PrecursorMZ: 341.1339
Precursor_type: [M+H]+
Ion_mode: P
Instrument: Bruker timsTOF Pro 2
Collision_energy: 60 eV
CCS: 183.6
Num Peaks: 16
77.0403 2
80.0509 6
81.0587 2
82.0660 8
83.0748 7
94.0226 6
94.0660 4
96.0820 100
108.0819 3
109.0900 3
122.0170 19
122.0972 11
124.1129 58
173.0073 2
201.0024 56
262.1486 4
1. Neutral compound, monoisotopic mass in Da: 340.1257
2. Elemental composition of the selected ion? C16H22FN2O3S+
3. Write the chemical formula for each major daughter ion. 262.1486 C15H19FN2O+; 201.0024 C8H6FO3S+; 124.1129 C8H14N+; 122.0170 C7H3FO+; 96.0820 C6H10N+; 94.0226 C6H3F+; 83.0748 C5H9N+; 82.0660 C5H8N+
4. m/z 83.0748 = C5H9N+
5. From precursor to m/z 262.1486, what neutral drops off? CH3O2S
6. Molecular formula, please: C16H21FN2O3S
7. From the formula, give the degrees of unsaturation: 7
8. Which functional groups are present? amide, tertiary amine, benzene ring, piperidine, pyrrolidine, aryl fluoride
9. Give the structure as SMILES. CS(=O)(=O)c1ccc(F)c(C(=O)NC2CCN3CCCCC23)c1
